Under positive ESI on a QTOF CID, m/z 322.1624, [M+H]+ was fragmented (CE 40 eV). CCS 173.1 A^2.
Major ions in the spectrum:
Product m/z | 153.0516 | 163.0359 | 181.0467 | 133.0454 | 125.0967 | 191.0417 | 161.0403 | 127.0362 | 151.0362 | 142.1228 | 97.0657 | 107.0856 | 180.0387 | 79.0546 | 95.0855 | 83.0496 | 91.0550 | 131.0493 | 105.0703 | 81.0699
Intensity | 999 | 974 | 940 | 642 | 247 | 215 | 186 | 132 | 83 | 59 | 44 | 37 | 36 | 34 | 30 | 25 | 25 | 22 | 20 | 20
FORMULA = C18H21F2NO2
GROUPS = amide, benzene ring, aryl fluoride
SMILES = CC1(C)C(NC(=O)C2CC2c2cccc(F)c2F)C2CCOC21
